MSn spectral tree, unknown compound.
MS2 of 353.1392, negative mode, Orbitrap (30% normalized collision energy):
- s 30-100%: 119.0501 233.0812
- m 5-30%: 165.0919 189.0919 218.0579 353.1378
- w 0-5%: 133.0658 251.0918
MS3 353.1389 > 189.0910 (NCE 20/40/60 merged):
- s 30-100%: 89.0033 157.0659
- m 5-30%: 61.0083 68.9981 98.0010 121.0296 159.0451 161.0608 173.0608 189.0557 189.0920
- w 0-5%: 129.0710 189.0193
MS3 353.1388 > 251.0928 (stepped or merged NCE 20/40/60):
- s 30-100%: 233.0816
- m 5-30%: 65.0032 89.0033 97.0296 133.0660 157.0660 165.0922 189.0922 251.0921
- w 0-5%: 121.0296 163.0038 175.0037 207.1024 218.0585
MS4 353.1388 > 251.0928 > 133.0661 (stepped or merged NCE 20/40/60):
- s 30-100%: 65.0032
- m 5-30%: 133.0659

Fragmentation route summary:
C21H21O5- -(C9H8O3)-> C12H13O2-
{"adduct": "[M-H]-", "formula": "C21H22O5", "class": "Flavans", "np_class": "Shikimates and Phenylpropanoids / Flavonoids / Flavanones", "name": "Isoxanthohumol(Sophora)", "smiles": "c12c(CC=C(C)C)c(O)cc(OC)c1C(=O)CC(c1ccc(O)cc1)O2", "reported_from": "Humulus lupulus, Sophora flavescens, Megaselia flavescens"}
